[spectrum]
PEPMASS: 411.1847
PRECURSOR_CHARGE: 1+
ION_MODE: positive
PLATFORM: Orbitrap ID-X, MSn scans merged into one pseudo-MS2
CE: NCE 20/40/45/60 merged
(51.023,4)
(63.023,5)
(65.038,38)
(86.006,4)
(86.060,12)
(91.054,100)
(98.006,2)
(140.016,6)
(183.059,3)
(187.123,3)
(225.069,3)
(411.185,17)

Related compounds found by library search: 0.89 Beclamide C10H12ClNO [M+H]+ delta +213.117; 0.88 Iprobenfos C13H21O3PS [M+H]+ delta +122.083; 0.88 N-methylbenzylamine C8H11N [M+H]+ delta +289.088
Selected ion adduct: [M+H]+
Molecule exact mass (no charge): 410.1776
Candidate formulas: C22H26N4O2S (-0.5 ppm), C17H32ClF4O2P (+2.4 ppm), C18H29ClF2N2O4 (-2.4 ppm); 64 CHNOPSFCl formulas within 5 ppm
Molecular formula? C22H26N4O2S
Main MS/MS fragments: 187.123 C12H15N2+; 183.059 C8H11N2OS+; 140.016 C6H6NOS+; 91.054 C7H7+; 86.060 C4H8NO+; 86.006 C3H4NS+; 51.023 C4H3+
Equivalents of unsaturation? 12
Functional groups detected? amide; benzene ring; morpholine; pyrazole; thiazole
Molecular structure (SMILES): c1(Cn2nc(C)c(C3COCCN3C(=O)CCc3cncs3)c2C)ccccc1
